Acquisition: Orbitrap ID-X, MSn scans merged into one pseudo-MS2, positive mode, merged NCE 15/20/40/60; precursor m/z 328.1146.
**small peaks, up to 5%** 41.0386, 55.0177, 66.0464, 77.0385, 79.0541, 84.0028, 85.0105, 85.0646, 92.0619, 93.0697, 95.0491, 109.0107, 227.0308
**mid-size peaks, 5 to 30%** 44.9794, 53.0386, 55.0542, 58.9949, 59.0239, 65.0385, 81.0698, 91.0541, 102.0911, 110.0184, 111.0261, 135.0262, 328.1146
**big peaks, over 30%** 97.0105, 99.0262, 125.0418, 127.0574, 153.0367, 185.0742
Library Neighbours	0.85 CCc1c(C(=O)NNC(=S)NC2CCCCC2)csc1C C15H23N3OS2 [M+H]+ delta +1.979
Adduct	[M+H]+
Formula	C14H21N3O2S2
Smiles	C(NC(=S)NNC(=O)c1csc(C)c1CC)C1CCCO1
